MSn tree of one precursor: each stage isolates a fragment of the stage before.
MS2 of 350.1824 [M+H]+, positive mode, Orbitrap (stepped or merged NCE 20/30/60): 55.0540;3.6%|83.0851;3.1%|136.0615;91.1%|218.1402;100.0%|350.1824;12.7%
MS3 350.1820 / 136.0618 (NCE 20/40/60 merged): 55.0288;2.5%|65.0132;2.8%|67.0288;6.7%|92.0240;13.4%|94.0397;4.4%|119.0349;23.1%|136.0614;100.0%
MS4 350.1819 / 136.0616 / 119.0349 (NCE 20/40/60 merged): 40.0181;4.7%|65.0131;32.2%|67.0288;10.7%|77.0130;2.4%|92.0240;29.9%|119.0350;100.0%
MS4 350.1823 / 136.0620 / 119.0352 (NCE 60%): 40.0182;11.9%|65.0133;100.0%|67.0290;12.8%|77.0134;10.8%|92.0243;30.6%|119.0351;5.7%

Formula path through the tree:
C16H24N5O4+, minus C11H18O4 gives C5H6N5+, minus H3N gives C5H3N4+
C16H24N5O4+, minus C11H18O4 gives C5H6N5+, minus H3N gives C5H3N4+
{"formula": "C16H23N5O4", "name": "N6-Cyclohexyladenosine", "smiles": "OCC1OC(n2cnc3c(NC4CCCCC4)ncnc32)C(O)C1O"}
